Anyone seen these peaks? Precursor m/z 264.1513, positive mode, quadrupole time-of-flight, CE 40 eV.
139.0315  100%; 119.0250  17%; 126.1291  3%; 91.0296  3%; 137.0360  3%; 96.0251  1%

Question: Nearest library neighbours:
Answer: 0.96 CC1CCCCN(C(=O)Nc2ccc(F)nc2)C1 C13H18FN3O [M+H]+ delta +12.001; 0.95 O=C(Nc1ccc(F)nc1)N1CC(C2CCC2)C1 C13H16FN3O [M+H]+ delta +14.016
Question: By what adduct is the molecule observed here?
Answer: [M+H]+
Question: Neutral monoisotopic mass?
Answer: 263.1434
Question: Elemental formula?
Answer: C14H18FN3O
Question: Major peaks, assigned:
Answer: 139.0315 C6H4FN2O+, 126.1291 C8H16N+, 119.0250 C6H3N2O+
Question: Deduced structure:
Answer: O=C(Nc1ccc(F)nc1)N1CCC(C2CCC2)C1
Question: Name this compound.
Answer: 3-cyclobutyl-N-(6-fluoropyridin-3-yl)pyrrolidine-1-carboxamide
